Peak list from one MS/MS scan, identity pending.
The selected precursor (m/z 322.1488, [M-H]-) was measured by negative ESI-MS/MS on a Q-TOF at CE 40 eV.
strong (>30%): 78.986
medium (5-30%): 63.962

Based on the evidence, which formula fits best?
C17H25NO3S
Connectivity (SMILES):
CC(C)(C)c1ccc(C(=O)NCC2(CS(C)(=O)=O)CC2)cc1
Name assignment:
4-tert-butyl-N-{[1-(methanesulfonylmethyl)cyclopropyl]methyl}benzamide
